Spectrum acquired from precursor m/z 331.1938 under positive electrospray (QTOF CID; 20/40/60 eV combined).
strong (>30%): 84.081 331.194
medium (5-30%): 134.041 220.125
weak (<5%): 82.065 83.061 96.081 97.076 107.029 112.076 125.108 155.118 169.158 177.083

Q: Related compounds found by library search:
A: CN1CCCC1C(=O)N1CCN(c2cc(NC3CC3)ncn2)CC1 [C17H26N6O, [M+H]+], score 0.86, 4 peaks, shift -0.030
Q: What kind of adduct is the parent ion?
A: [M+H]+
Q: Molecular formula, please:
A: C18H23FN4O
Q: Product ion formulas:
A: 220.125 C12H15FN3+; 134.041 C8H5FN+; 112.076 C6H10NO+; 97.076 C5H9N2+; 84.081 C5H10N+
Q: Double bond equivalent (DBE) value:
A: 9
Q: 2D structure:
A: N#Cc1ccc(CN2CCN(C3CCCCNC3=O)CC2)cc1F
